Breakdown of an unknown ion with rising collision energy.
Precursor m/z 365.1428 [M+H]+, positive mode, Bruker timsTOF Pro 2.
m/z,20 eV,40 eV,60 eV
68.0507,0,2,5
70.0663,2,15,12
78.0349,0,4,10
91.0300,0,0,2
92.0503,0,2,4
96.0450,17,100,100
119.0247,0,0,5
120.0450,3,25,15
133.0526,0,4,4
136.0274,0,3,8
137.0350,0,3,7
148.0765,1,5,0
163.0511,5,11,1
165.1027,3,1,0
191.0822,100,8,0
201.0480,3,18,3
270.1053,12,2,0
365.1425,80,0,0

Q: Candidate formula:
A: C17H18F2N4O3
Q: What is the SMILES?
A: O=C(Nc1cccnc1OCC(F)F)N1CCC(Oc2cccnc2)C1
